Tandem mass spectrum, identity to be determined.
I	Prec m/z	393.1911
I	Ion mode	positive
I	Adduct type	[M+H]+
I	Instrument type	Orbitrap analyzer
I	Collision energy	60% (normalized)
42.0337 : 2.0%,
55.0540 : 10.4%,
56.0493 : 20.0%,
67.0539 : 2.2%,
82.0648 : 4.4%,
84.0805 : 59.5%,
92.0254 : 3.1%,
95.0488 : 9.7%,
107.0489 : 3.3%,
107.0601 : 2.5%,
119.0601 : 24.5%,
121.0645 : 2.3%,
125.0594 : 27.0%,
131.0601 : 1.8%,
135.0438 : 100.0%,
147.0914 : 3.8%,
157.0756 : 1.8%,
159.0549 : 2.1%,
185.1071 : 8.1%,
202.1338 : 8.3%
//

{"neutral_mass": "392.1848", "formula": "C22H24N4O3", "smiles": "COc1cccc(C(=O)NCC(=O)N2CCC(c3c[nH]c4ncccc34)CC2)c1"}
